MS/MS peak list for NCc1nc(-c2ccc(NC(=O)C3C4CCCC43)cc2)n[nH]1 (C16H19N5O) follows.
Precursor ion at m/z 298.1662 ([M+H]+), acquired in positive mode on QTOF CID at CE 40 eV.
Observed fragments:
(281.141 71)
(227.119 1000)
(173.083 319)
(161.082 28)
(145.077 70)
(145.040 98)
(120.045 29)
(119.061 680)
(109.065 968)
(83.086 25)
(81.070 367)
(79.054 128)
CCS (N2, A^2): 183.9
